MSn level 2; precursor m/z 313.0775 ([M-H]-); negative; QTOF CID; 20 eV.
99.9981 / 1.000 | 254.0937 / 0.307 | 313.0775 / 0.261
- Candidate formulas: C15H20ClO3P (+2.9 ppm), C15H14N4O2S (+3.3 ppm), C11H19FO7S (+3.9 ppm); 65 CHNOPSFCl formulas within 10 ppm
- Which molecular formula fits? C15H14N4O2S
- Major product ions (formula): 99.9981 C2H2N3S-
- Please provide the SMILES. s1cnnc1NC(=O)NCc1c(OC)ccc2ccccc12
- Record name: 1-[(2-methoxynaphthalen-1-yl)methyl]-3-(1,3,4-thiadiazol-2-yl)urea
